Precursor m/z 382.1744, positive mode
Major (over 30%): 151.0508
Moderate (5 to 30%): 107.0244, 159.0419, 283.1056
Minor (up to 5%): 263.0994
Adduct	[M+H]+
Candidate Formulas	C10H24F4N7O2P (+1.6 ppm), C19H22F3N3O2 (+1.9 ppm), C11H21F2N9O4 (-3.5 ppm), C13H24F5N3O4 (-4.1 ppm), C15H27NO10 (+9.5 ppm); 82 CHNOPSFCl formulas within 10 ppm
Formula	C19H22F3N3O2
Fragments	159.0419 C8H6F3+; 151.0508 C7H7N2O2+; 107.0244 C5H3N2O+
Smiles	CC(C)CN(Cc1cccc(C(F)(F)F)c1)C(=O)c1cn2c(n1)COCC2
Instrument	Bruker timsTOF Pro 2
Collision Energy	40 eV
Ccs	190.9
